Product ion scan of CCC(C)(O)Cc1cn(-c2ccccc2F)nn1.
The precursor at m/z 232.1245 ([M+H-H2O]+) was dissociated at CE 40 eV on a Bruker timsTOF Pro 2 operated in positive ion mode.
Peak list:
(75.024 22) [C6H3+], (77.039 43) [C6H5+], (79.055 19) [C6H7+], (91.056 14)
(95.030 100) [C6H4F+], (101.039 15), (102.035 16), (122.041 80)
(124.056 17), (127.055 19), (128.052 17), (133.045 18)
(136.056 12), (147.061 15), (148.057 22), (154.065 11)
(161.064 34), (174.072 99), (188.088 61)
